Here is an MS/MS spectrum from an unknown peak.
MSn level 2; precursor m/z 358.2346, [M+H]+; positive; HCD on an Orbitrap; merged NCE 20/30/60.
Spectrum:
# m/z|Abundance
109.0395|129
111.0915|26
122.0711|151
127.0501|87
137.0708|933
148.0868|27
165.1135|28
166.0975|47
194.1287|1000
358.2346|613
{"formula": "C18H27N7O", "smiles": "CCn1nc(C)cc1C(=O)NCCCN1CCN(c2ncccn2)CC1"}
